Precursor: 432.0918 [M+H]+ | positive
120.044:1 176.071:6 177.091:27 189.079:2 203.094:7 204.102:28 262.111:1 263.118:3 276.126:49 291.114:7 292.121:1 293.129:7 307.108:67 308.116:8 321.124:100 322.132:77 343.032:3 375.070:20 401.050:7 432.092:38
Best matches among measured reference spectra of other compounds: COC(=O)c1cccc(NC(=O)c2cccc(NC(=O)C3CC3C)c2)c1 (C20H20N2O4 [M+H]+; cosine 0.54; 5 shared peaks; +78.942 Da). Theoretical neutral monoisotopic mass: 431.0845. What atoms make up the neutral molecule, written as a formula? C20H22BrN3O3. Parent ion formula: C20H23BrN3O3+. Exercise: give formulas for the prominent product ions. 375.070 C18H20BrN2O2+; 322.132 C19H18N2O3+; 321.124 C19H17N2O3+; 308.116 C18H16N2O3+; 307.108 C18H15N2O3+; 276.126 C18H16N2O+; 204.102 C12H14NO2+; 177.091 C11H13O2+. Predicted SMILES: CNC(=O)N1N=C(c2ccc(Br)cc2)c2cc(OC)c(OC)cc2CC1C. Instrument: Orbitrap ID-X. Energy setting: NCE 30%.
